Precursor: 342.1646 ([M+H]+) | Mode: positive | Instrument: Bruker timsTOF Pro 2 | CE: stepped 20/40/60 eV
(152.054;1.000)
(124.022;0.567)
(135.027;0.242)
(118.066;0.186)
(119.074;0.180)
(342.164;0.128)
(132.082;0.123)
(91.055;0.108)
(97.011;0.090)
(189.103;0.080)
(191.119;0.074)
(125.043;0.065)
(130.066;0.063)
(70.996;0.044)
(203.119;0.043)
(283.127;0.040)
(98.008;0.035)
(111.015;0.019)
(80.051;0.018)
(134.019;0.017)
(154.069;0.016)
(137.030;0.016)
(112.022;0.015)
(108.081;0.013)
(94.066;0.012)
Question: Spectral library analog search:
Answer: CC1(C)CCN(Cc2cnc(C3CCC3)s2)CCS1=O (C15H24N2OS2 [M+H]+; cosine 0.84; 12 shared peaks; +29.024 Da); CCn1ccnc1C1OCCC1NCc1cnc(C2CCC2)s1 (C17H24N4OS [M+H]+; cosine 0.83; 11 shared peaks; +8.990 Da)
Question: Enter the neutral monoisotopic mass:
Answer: 341.1562
Question: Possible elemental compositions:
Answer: C10H24ClN7O4 (-1.5 ppm), C19H23N3OS (+3.3 ppm), C11H19F4N7O (-4.1 ppm), C13H28FN3O2S2 (-9.9 ppm); 44 CHNOPSFCl formulas within 10 ppm
Question: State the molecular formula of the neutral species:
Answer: C19H23N3OS
Question: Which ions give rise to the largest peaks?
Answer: 152.054 C8H10NS+, 135.027 C8H7S+, 124.022 C6H6NS+, 119.074 C8H9N+, 118.066 C8H8N+
Question: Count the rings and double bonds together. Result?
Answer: 10
Question: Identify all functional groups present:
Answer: amide; tertiary amine; benzene ring; thiazole
Question: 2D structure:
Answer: O=C(NC)C1Cc2ccccc2CN1Cc1cnc(C2CCC2)s1
Question: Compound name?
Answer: (3S)-2-[(2-cyclobutyl-1,3-thiazol-5-yl)methyl]-N-methyl-1,2,3,4-tetrahydroisoquinoline-3-carboxamide
